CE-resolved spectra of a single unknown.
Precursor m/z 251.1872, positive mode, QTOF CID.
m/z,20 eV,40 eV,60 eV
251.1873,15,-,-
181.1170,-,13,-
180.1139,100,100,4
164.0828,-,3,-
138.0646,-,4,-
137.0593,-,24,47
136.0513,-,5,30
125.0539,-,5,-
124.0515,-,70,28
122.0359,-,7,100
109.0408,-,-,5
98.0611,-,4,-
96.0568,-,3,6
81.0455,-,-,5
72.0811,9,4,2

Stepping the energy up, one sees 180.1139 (C9H14N3O+) lose its lead to 122.0359 (C5H4N3O+).
ADDUCT: [M+H]+
FORMULA: C13H22N4O
SMILES: CC(C)Cc1cc(NC(=O)N2CCCC2)n(C)n1
